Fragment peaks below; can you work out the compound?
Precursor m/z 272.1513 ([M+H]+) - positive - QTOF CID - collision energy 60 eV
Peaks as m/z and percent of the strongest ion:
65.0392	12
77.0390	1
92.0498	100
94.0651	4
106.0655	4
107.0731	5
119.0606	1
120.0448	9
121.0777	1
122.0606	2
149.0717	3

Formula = C14H17N5O
Name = 3-methyl-5-[3-(1H-1,2,3-triazol-1-yl)piperidine-1-carbonyl]pyridine
Smiles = N1(C(=O)c2cncc(C)c2)CCCC(n2ccnn2)C1
